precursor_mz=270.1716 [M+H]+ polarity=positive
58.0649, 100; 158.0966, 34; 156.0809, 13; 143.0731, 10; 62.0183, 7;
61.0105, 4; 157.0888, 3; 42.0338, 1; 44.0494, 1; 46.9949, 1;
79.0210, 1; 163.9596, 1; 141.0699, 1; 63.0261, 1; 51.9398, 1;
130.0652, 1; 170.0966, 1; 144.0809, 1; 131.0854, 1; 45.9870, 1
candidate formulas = C15H19N5 (+1.0 ppm), C11H24FNO5 (+1.8 ppm), C12H20FN5O (-3.2 ppm), C7H23N7O2S (+3.5 ppm)
formula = C15H19N5
precursor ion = C15H20N5+
fragments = 158.0966 C11H12N+, 157.0888 C11H11N+, 156.0809 C11H10N+, 143.0731 C10H9N+, 58.0649 C3H8N+
groups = tertiary amine, benzene ring, indole
smiles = c1cc2[nH]cc(CCN(C)C)c2cc1Cn1cncn1
name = rizatriptan
instrument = Orbitrap ID-X
collision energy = 60% (normalized)
